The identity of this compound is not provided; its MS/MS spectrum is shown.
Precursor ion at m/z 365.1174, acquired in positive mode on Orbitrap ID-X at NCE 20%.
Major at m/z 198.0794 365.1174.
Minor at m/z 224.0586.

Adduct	[M+H]+
Formula	C17H18ClFN4O2
Smiles	c1cc(N2CCN(C(=O)Nc3ccc(OC)c(F)c3)CC2)c(Cl)cn1
